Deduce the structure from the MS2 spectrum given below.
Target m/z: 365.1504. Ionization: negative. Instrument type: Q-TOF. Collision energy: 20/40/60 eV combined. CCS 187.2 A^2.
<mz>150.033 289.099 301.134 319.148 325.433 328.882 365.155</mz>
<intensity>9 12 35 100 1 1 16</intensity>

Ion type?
[M+HCOO]-
What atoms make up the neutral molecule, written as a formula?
C17H21FN2O3
Proposed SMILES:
O=C(NC1CCN(Cc2ccc(F)cc2)C1=O)C1CCC(O)C1
Compound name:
(1R,3R)-N-{1-[(4-fluorophenyl)methyl]-2-oxopyrrolidin-3-yl}-3-hydroxycyclopentane-1-carboxamide
